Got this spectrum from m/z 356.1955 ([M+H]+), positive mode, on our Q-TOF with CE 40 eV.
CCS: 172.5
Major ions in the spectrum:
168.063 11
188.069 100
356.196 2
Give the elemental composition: C18H24F3N3O
Key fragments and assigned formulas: 188.069 C9H9F3N+
Top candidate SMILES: CC(C)(C(=O)N1CCC2CNCC2CC1)c1cccc(C(F)(F)F)n1
Any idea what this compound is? 1-[(3aR,8aS)-decahydropyrrolo[3,4-d]azepin-6-yl]-2-methyl-2-[6-(trifluoromethyl)pyridin-2-yl]propan-1-one
